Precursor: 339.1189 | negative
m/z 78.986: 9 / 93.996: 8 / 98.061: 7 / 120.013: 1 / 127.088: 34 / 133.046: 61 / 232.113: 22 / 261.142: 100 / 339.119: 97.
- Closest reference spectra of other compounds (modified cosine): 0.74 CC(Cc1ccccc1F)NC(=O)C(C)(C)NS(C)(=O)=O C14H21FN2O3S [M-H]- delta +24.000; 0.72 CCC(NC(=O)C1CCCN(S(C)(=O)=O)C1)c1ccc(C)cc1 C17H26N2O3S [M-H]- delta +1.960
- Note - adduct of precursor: [M-H]-
- Anyone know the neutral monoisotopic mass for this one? 340.1257
- Possible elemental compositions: C16H21FN2O3S (+1.4 ppm), C11H25ClN6S2 (-2.6 ppm), C14H18F2N6S (-5.9 ppm), C8H20ClF3N6O3 (+7.1 ppm), C10H22Cl2N8O (-9.4 ppm); 71 CHNOPSFCl formulas within 10 ppm
- Best-fit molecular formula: C16H21FN2O3S
- What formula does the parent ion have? C16H20FN2O3S-
- Peak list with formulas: 261.142 C15H18FN2O-; 232.113 C14H15FNO-; 133.046 C9H6F-; 127.088 C6H11N2O-; 98.061 C5H8NO-; 93.996 CH4NO2S-; 78.986 CH3O2S-
- Write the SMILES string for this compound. CS(=O)(=O)N1CCCC(C(=O)NC2CCc3cc(F)ccc32)C1
- Instrument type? Bruker timsTOF Pro 2
- Which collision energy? stepped 20/40/60 eV
- CCS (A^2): 177.0
